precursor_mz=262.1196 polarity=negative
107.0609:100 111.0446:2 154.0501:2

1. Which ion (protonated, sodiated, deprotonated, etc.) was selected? [M-H]-
2. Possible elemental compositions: C13H17N3O3 (-0.4 ppm), C8H18ClN7O (+2.8 ppm), C8H17F4N3O2 (+4.5 ppm), C12H22ClNO3 (-7.4 ppm), C11H14FN7 (-9.9 ppm); 12 CHNOPSFCl formulas within 10 ppm
3. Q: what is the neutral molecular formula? C13H17N3O3
4. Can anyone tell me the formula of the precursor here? C13H16N3O3-
5. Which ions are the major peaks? 107.0609 C6H7N2-
6. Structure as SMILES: Cc1ncc(C(=O)NC2CCC(C(=O)O)C2)c(C)n1
7. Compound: (1R,3S)-3-(2,4-dimethylpyrimidine-5-amido)cyclopentane-1-carboxylic acid
8. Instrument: Bruker timsTOF Pro 2
9. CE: 40 eV
10. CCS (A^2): 175.9
